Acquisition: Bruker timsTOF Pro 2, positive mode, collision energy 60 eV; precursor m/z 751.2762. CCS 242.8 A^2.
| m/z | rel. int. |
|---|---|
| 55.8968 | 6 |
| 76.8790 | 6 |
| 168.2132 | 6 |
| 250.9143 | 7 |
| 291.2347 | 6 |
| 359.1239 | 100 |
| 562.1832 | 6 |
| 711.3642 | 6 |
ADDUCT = [2M+Na]+
FORMULA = C19H17FN6O
